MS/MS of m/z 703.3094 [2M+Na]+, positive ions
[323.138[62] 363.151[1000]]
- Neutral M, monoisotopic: 340.1598
- Formula: C17H22F2N2O3
- MS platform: Bruker timsTOF Pro 2
- Which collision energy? stepped 20/40/60 eV
- CCS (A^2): 255.5
